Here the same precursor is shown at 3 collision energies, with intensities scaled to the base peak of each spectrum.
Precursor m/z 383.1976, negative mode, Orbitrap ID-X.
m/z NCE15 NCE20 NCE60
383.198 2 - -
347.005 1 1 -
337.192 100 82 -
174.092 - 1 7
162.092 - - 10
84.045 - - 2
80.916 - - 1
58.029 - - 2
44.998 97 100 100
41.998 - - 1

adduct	[M+HCOO]-
fragments	337.192 C21H25N2O2-
formula	C21H26N2O2
smiles	CC(NC(=O)CCCC(=O)NC(C)c1ccccc1)c1ccccc1
name	N,N'-bis(1-phenylethyl)pentanediamide
